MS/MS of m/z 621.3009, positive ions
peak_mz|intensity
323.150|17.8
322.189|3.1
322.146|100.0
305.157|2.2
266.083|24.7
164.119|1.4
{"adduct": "[2M+Na]+", "formula": "C15H25NO3S", "fragments": "266.083 C11H17NNaO3S+", "rdbe": "4", "smiles": "COc1cc(C)c(S(=O)(=O)NC(C)(C)C)cc1C(C)C", "instrument": "Bruker timsTOF Pro 2", "collision_energy": "60 eV", "ccs": "255.0"}
